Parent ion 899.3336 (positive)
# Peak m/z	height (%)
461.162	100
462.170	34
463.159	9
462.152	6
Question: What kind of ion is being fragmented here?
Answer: [2M+Na]+
Question: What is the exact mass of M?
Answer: 438.1726
Question: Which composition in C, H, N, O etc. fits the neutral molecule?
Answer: C23H26N4O3S
Question: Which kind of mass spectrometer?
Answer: Bruker timsTOF Pro 2
Question: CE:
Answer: 60 eV
Question: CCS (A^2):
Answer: 288.6
